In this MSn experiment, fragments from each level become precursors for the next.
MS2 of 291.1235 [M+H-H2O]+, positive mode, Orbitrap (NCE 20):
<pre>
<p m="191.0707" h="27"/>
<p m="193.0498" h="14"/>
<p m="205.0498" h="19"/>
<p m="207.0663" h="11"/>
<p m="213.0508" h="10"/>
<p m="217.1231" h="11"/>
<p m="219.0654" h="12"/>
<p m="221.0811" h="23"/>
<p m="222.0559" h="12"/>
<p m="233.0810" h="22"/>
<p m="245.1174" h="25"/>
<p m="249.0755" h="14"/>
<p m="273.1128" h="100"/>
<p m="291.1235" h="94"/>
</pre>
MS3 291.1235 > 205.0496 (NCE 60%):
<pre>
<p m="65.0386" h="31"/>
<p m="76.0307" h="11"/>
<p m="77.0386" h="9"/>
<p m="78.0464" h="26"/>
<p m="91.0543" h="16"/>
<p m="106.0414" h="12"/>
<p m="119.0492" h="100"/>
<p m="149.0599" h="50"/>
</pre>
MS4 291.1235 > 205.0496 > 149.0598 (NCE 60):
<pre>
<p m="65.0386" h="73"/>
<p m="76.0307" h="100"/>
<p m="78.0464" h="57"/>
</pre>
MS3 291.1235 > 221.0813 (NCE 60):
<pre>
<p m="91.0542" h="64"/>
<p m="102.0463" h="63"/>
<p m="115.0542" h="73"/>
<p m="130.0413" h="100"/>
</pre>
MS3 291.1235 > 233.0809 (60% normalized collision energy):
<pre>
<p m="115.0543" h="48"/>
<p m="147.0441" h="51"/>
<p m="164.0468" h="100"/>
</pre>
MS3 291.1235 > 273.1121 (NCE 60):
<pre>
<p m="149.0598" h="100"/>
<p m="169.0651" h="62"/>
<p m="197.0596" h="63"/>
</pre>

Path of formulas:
C16H19O5+ -(C5H10O)-> C11H9O4+ -(C2O2)-> C9H9O2+
C16H19O5+ -(C4H6O)-> C12H13O4+
C16H19O5+ -(C3H6O)-> C13H13O4+
C16H19O5+ -(H2O)-> C16H17O4+
Molecular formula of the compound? C16H20O6
What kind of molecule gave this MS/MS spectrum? Phenylpropanoids and polyketides > Isocoumarins and derivatives
Which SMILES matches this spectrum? COc1cc(OC)c2c(=O)oc(CC(O)CC(C)O)cc2c1
